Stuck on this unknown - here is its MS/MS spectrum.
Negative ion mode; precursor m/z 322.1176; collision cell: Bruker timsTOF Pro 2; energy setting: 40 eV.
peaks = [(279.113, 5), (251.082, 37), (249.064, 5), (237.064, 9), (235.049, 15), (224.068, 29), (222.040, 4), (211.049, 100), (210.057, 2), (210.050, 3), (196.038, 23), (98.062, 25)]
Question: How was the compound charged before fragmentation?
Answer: [M-H]-
Question: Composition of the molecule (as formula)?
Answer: C16H16F3N3O
Question: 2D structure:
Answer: c12cc(C(F)(F)F)ccc1c(N1CC(C)C(C(N)=O)C1)ccn2
Question: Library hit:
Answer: (3S,4S)-4-methyl-1-[7-(trifluoromethyl)quinolin-4-yl]pyrrolidine-3-carboxamide
